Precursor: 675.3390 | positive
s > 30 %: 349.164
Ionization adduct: [2M+Na]+. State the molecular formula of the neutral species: C18H22N4O2. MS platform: Bruker timsTOF Pro 2. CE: 20 eV. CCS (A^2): 258.8.
